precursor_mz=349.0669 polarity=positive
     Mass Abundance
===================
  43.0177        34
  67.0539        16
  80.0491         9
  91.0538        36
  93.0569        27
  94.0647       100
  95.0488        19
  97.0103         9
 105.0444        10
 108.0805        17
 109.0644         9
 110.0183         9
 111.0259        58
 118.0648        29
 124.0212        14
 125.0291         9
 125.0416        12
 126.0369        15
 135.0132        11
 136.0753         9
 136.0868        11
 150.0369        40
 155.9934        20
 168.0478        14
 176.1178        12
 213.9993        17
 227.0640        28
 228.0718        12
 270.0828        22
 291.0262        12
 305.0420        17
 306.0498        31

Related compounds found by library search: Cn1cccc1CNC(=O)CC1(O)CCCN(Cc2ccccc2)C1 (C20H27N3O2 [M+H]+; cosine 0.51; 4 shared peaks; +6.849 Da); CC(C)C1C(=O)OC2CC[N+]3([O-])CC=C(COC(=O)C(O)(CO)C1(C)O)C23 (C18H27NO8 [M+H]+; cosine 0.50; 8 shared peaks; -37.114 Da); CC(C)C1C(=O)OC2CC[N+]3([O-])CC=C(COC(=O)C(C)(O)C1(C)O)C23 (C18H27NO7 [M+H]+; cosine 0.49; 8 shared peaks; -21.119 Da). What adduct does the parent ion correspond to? [M+H]+. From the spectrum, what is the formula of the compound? C16H16N2O3S2. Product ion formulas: 306.0498 C14H14N2O2S2+; 270.0828 C15H14N2OS+; 227.0640 C13H11N2S+; 150.0369 C8H8NS+; 111.0259 C6H7S+; 95.0488 C6H7O+; 94.0647 C6H8N+; 93.0569 C6H7N+. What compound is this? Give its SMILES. Cc1cc(-c2csc(Nc3ccc(S(C)(=O)=O)cc3)n2)c(C)o1. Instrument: Orbitrap ID-X. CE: 60% (normalized).
